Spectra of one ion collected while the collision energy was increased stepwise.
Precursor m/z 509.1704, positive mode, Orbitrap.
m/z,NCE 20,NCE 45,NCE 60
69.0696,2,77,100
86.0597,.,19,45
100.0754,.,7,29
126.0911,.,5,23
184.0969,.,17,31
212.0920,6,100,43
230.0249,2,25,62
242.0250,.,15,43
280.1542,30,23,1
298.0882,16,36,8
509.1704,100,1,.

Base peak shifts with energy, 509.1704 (C25H28F3N2O4S+) first, then 69.0696 (C5H9+) at the top of the ramp.
Adduct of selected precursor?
[M+H]+
Product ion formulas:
212.0920 C10H14NO4+; 184.0969 C9H14NO3+; 100.0754 C5H10NO+; 86.0597 C4H8NO+; 69.0696 C5H9+
Candidate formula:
C25H27F3N2O4S
Structure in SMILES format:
O=c1cc(CN2CCOCC2)occ1OCCCCCSc1ccnc2cc(C(F)(F)F)ccc12
